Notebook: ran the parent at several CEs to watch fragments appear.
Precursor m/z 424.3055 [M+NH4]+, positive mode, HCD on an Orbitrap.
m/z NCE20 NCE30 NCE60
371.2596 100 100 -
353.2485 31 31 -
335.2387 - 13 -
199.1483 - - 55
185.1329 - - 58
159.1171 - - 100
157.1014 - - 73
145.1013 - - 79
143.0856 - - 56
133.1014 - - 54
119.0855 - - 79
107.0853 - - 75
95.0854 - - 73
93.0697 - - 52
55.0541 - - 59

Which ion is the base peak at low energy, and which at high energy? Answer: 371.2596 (C24H35O3+) and 159.1171 (C12H15+), respectively.
- Annotated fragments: 371.2596 C24H35O3+, 353.2485 C24H33O2+, 335.2387 C24H31O+, 199.1483 C15H19+, 185.1329 C14H17+, 159.1171 C12H15+, 157.1014 C12H13+, 145.1013 C11H13+
- Which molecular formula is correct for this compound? C24H38O5
- Output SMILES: CC(CCC(=O)O)C1CCC2C3C(O)CC4CC(=O)CCC4(C)C3CC(O)C12C
- Name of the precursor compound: 7 alpha,12alpha-Dihydroxy-3-ketocholanic acid
